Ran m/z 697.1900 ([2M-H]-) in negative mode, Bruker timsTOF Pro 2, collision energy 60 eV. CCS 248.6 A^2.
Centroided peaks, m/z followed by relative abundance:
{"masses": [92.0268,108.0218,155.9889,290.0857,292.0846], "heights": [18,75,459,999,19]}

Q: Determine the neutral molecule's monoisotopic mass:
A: 349.0984
Q: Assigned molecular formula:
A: C17H19NO5S
Q: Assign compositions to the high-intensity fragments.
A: 290.0857 C15H16NO3S-; 155.9889 C6H4O3S-
Q: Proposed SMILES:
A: Cc1ccc(C)c(N(C)S(=O)(=O)c2ccc(OCC(=O)O)cc2)c1
